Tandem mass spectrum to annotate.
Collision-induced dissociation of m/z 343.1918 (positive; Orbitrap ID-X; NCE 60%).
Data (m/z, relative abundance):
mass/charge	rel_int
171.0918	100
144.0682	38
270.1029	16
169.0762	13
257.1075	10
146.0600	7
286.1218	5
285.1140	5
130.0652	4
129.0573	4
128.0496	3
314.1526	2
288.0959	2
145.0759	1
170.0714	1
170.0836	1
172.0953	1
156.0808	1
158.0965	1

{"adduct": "[M+H]+", "formula": "C22H22N4", "smiles": "CCn1c(=NN=c2ccc3ccccc3n2CC)ccc2ccccc21"}
